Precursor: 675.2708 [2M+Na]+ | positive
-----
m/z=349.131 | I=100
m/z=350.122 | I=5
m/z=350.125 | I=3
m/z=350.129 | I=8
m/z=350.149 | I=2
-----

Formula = C14H22N4O3S
Instrument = Bruker timsTOF Pro 2
Collision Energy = 40 eV
Ccs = 245.5
